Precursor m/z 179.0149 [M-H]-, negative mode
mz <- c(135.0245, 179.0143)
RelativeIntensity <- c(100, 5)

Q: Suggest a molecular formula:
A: C9H5FO3
Q: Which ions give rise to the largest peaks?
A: 135.0245 C8H4FO-
Q: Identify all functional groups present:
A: carboxylic acid, benzene ring, furan, aryl fluoride
Q: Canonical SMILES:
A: O=C(O)c1coc2cc(F)ccc12
Q: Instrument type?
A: Orbitrap ID-X
Q: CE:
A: NCE 15%
